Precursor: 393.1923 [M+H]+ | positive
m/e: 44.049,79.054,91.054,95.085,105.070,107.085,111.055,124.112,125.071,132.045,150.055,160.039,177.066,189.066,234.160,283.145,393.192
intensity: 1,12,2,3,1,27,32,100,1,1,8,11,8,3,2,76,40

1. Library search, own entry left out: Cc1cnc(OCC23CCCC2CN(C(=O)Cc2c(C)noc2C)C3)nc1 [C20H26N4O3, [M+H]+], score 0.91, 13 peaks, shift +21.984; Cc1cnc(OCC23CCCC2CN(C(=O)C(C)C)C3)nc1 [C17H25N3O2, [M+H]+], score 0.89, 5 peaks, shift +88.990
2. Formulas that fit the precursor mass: C22H24N4O3 (+0.5 ppm), C16H30Cl2N6O (-2.0 ppm), C18H28F3N2O2P (+2.5 ppm), C21H28O7 (+3.9 ppm), C14H28F4N4O2S (-4.8 ppm); 49 CHNOPSFCl formulas within 5 ppm
3. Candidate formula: C22H24N4O3
4. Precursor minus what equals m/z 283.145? C5H6N2O
5. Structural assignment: Cc1cnc(OCC23CCCC2CN(C(=O)Cc2noc4ccccc24)C3)nc1
6. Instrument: Orbitrap ID-X
7. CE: merged NCE 20/30/60
